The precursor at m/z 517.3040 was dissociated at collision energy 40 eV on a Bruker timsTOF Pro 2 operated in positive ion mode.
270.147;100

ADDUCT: [2M+Na]+
FORMULA: C15H21NO2
FRAGMENTS: 270.147 C15H21NNaO2+
